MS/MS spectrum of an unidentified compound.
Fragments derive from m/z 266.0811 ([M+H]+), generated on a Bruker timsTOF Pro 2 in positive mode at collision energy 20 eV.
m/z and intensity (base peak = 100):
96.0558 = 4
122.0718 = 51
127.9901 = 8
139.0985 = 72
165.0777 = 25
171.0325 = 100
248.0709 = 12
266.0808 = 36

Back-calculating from [M+H]+, 266.0811 - 1.0073 yields a neutral mass of 265.0738 Da.
Formula: C11H12ClN5O, +3.0 ppm, RDBE 8 (one of 27 candidates at 10 ppm).
So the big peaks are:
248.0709 C11H11ClN5+, loss of water (H2O)
171.0325 C7H8ClN2O+, loss of C4H5N3
165.0777 C7H9N4O+, loss of C4H4ClN
139.0985 C6H11N4+, loss of C5H2ClNO
122.0718 C6H8N3+, loss of C5H5ClN2O
Fragment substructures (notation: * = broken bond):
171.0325 *CCNC(=O)c1cc(Cl)c[nH]1
165.0777 *C(=O)NCCNc1ncccn1
139.0985 *NCCNc1ncccn1
122.0718 *CCNc1ncccn1
Formula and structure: C11H12ClN5O; O=C(NCCNc1ncccn1)c1cc(Cl)c[nH]1
